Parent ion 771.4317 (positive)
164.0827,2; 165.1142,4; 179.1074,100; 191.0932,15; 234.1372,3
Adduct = [2M+H]+
Formula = C20H27N5O3
Fragments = 191.0932 C9H11N4O+; 179.1074 C11H15O2+; 165.1142 C8H13N4+
Smiles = COc1ccc(C(C)NC(=O)N2CCN(c3ncccn3)CC2)c(C)c1OC
Name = N-[1-(3,4-dimethoxy-2-methylphenyl)ethyl]-4-(pyrimidin-2-yl)piperazine-1-carboxamide
Instrument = Bruker timsTOF Pro 2
Collision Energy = 60 eV
Ccs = 269.6
